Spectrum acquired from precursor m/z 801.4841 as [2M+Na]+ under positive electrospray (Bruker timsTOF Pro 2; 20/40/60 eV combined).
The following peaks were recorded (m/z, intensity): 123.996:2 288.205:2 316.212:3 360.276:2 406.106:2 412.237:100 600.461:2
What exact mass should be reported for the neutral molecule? 389.2479. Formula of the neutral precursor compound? C22H32FN3O2. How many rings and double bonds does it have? 8. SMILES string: O=C(NCCC(=O)N1CCC(CN2CCCCCC2)CC1)c1ccc(F)cc1.
